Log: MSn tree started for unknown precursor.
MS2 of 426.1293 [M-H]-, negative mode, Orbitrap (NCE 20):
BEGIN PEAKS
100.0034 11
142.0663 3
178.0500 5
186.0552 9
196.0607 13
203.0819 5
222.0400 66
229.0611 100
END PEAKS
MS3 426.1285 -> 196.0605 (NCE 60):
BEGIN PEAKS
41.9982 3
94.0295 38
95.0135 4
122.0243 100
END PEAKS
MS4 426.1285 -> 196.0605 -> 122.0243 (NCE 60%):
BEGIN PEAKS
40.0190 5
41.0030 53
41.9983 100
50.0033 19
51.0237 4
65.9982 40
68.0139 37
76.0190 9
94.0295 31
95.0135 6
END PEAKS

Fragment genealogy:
C21H20N3O7- -(C12H10N2O3)-> C9H10NO4-
1. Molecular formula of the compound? C21H21N3O7
2. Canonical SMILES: COc1cc(NC(=O)NC(Cc2c[nH]c3ccccc23)C(=O)O)c(C(=O)O)cc1OC
